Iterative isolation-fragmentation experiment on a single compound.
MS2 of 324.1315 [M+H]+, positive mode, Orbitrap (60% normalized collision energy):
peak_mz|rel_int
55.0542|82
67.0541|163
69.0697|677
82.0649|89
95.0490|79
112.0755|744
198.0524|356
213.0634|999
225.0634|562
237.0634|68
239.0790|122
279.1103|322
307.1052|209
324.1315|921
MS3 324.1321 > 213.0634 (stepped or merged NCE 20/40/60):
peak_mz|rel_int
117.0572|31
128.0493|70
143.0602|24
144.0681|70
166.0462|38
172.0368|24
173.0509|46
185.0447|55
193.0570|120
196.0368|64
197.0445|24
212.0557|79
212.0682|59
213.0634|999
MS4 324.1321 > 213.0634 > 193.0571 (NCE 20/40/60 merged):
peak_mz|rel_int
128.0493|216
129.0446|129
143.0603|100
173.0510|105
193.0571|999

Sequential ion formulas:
C16H17F3N3O+ -(C6H9NO)-> C10H8F3N2+ -(FH)-> C10H7F2N2+
1. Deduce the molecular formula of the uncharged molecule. C16H16F3N3O
2. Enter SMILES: NC(=O)C1CCN(c2ccnc3cc(C(F)(F)F)ccc23)CC1
